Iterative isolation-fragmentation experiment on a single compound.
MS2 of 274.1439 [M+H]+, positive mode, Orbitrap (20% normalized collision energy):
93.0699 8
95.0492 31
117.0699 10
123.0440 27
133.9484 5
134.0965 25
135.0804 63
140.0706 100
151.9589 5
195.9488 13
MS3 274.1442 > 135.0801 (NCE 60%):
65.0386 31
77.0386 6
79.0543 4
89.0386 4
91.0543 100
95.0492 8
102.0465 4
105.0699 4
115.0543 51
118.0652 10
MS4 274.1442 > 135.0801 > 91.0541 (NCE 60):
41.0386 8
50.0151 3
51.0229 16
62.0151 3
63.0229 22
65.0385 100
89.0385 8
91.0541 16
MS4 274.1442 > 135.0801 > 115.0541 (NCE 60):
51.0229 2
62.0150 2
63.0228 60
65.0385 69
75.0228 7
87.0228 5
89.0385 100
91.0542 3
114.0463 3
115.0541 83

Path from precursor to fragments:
C16H20NO3+ -(C7H9NO2)-> C9H11O+ -(C2H4O)-> C7H7+
C16H20NO3+ -(C7H9NO2)-> C9H11O+ -(H4O)-> C9H7+
1. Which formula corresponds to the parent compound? C16H19NO3
2. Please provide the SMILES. Cc1ccc(CC(=O)NC(CO)c2ccccc2C)o1
